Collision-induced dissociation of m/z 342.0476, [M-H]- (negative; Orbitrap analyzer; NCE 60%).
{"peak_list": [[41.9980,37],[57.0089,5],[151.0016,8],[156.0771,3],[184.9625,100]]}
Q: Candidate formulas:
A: C8H15F5N3O2PS (+1.8 ppm), C14H15ClFN3O2S (-2.6 ppm), C12H9ClF3N7 (-3.3 ppm), C15H19ClNO2PS (-4.0 ppm); 51 CHNOPSFCl formulas within 5 ppm
Q: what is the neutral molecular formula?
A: C14H15ClFN3O2S
Q: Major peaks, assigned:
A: 184.9625 C8H3ClFS-; 156.0771 C6H10N3O2-; 151.0016 C8H4FS-; 57.0089 CHN2O-; 41.9980 CNO-
Q: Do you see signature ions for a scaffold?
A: 41.9980 = cyanate
Q: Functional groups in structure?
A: amide, urea, benzene ring, thiophene, aryl fluoride, aryl chloride
Q: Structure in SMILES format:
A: CCCCNC(=O)NNC(=O)c1sc2cc(F)ccc2c1Cl
